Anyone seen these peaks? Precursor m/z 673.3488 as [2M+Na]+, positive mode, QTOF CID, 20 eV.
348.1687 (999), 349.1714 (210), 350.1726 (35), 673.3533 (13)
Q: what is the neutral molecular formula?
C19H23N3O2
